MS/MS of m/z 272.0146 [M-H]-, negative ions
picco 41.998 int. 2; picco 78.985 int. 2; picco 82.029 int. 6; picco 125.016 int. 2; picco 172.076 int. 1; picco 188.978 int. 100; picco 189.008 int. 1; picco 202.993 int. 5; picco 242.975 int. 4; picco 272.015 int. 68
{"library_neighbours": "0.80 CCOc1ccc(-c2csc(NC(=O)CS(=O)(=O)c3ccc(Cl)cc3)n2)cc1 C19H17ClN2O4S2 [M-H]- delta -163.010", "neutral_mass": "273.0226", "formula": "C11H12ClNO3S", "fragments": "242.975 C9H6ClNO3S-; 188.978 C7H6ClO2S-; 82.029 C4H4NO-", "groups": "amide; sulfone; benzene ring; aryl chloride", "smiles": "O=S(C)(=O)c1cc(C(=O)NC2CC2)ccc1Cl", "instrument": "Orbitrap ID-X", "collision_energy": "NCE 20%"}
